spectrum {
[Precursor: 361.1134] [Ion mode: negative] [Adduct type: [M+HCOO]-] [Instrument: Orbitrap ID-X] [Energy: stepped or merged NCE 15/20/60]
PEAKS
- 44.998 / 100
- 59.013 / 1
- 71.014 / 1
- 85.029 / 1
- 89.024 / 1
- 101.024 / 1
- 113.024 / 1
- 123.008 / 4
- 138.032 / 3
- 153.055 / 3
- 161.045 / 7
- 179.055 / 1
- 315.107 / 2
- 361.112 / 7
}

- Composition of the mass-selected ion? C15H21O10-
- Major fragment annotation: 161.045 C6H9O5-, 138.032 C7H6O3-, 123.008 C6H3O3-, 44.998 CHO2-
- Note: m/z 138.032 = C7H6O3-
- From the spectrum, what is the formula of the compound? C14H20O8
- What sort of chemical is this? Organic oxygen compounds > Organooxygen compounds > Carbohydrates and carbohydrate conjugates
- Please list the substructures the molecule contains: alcohol; methoxy; glycoside; benzene ring
- Tentative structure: COc1ccc(OC2OC(CO)C(O)C(O)C2O)cc1OC
- Proper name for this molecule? 3,4-Dimethoxyphenyl beta-D-glucoside
